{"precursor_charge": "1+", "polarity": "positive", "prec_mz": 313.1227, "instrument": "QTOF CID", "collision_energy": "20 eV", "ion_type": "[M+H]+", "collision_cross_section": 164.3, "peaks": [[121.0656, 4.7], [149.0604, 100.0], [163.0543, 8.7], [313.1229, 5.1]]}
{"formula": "C14H20N2O4S", "groups": "ester, methoxy, sulfonamide, benzene ring, pyrrolidine", "smiles": "COC(=O)c1ccc(CN(C)S(=O)(=O)N2CCCC2)cc1", "name": "methyl 4-{[methyl(pyrrolidine-1-sulfonyl)amino]methyl}benzoate"}
